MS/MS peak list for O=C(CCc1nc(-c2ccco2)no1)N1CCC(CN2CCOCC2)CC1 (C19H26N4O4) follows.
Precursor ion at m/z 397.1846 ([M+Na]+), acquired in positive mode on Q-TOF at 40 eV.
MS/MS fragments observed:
| m/z | rel. int. | ion |
|---|---|---|
| 168.139 | 100 | C10H18NO+ |
| 267.174 | 61 |  |
| 182.119 | 50 | C10H16NO2+ |
| 152.108 | 27 | C9H14NO+ |
| 95.024 | 17 | C4H3N2O+ |
| 100.076 | 17 | C5H10NO+ |
| 84.045 | 14 | C4H6NO+ |
| 123.056 | 10 | C6H7N2O+ |
| 239.173 | 7 |  |
| 180.103 | 6 | C10H14NO2+ |
| 184.134 | 6 |  |
| 81.070 | 6 | C6H9+ |
Ion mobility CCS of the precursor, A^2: 203.7
